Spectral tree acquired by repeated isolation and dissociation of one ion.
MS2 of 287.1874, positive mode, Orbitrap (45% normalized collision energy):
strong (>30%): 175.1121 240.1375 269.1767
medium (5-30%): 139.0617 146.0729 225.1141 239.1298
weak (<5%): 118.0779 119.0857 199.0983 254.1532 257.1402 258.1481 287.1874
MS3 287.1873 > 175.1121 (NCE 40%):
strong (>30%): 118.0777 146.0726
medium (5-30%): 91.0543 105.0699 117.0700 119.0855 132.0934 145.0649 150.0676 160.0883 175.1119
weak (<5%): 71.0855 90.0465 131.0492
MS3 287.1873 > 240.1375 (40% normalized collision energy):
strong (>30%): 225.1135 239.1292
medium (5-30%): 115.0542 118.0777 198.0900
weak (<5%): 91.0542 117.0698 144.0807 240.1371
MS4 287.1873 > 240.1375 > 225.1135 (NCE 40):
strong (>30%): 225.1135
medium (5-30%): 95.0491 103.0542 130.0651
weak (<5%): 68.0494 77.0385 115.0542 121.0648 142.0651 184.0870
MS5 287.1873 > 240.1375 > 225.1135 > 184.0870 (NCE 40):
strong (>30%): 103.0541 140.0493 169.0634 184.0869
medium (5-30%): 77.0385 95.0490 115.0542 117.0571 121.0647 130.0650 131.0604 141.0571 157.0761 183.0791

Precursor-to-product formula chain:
C16H23N4O+ -(C4H8N4)-> C12H15O+
Q: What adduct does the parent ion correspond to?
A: [M+H]+
Q: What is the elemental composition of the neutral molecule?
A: C16H22N4O
Q: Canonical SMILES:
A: CCC(C)(C)c1ccc(C(=O)Nc2nc(C)n(C)n2)cc1
